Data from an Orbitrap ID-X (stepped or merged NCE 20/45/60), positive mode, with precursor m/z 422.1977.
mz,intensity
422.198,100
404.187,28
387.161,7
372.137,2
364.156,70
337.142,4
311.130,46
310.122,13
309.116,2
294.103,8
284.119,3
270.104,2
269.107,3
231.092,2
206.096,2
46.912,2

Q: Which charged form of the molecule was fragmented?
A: [M+H]+
Q: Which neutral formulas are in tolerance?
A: C26H23N5O (+0.4 ppm), C17H29ClF5N3O (-3.6 ppm), C14H31F3N5O2PS (+3.8 ppm); 57 CHNOPSFCl formulas within 5 ppm
Q: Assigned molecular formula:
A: C26H23N5O
Q: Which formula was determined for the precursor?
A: C26H24N5O+
Q: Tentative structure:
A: CC1(O)CC(c2nc(-c3ccc4ccc(-c5ccccc5)nc4c3)c3c(N)nccn23)C1
Q: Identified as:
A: Linsitinib
